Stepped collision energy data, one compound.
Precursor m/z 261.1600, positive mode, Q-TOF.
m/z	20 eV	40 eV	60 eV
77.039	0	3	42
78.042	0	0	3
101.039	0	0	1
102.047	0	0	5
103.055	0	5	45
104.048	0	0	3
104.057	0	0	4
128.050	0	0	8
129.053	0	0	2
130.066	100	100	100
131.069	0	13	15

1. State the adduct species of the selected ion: [M+H]+
2. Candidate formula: C15H20N2O2
3. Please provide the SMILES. CC(C)C(O)C(=O)N(C)Cc1cccc2[nH]ccc12
4. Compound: (2S)-2-hydroxy-N-[(1H-indol-4-yl)methyl]-N,3-dimethylbutanamide
